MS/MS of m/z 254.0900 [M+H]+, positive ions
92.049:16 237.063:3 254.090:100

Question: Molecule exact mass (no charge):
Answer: 253.0827
Question: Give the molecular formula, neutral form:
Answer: C12H10F3N3
Question: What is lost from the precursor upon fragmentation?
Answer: H3N (ammonia) to 237.063
Question: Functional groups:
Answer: pyridine, trifluoromethyl
Question: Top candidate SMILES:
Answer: FC(F)(F)c1ccnc(NCc2cccnc2)c1
Question: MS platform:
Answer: Orbitrap ID-X
Question: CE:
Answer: 20% (normalized)
